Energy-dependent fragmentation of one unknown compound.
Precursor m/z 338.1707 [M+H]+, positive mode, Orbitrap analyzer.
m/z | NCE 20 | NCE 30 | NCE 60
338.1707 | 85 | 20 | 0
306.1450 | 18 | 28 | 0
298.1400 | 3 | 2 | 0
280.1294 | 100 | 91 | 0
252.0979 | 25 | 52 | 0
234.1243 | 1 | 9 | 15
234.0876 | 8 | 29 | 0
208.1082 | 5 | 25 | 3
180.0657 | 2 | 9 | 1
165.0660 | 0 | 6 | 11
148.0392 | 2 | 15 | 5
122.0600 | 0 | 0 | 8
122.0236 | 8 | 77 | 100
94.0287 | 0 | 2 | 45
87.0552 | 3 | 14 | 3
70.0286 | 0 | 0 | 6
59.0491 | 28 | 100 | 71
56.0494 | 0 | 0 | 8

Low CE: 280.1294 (C13H18N3O4+) most intense. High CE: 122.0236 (C6H4NO2+) most intense.
- Annotate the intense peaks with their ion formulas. 306.1450 C15H20N3O4+, 280.1294 C13H18N3O4+, 252.0979 C11H14N3O4+, 234.1243 C12H16N3O2+, 234.0876 C11H12N3O3+, 208.1082 C10H14N3O2+, 165.0660 C8H9N2O2+, 148.0392 C8H6NO2+
- Which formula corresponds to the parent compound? C16H23N3O5
- SMILES: CCOC(=O)N1CCN(C(=O)c2ccnc(OCCOC)c2)CC1
